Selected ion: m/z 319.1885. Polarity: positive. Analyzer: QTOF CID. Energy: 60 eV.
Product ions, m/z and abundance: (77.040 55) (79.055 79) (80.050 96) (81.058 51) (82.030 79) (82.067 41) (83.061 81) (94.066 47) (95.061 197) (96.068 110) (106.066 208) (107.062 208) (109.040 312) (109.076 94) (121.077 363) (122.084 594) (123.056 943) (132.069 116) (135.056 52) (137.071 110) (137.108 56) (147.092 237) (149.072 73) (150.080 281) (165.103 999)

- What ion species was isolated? [M+H]+
- Mass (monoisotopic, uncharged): 318.1804
- Molecular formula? C15H22N6O2
- Ring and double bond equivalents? 8
- Functional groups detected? amide, pyrazole
- Deduced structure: CNC(=O)Cn1cc(NC(=O)c2cn(C)nc2C(C)(C)C)cn1
